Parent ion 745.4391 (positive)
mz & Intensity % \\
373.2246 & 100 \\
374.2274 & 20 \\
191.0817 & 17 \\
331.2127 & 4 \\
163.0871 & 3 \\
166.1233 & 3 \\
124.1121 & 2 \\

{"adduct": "[2M+H]+", "formula": "C20H28N4O3", "fragments": "373.2246 C20H29N4O3+; 331.2127 C18H27N4O2+; 191.0817 C10H11N2O2+", "smiles": "CC(=O)N1CC2CCCC(NC(=O)c3cncc(N4CCOCC4)c3)C2C1", "name": "N-(2-acetyl-octahydro-1H-isoindol-4-yl)-5-(morpholin-4-yl)pyridine-3-carboxamide", "instrument": "Bruker timsTOF Pro 2", "collision_energy": "60 eV", "ccs": "269.7"}
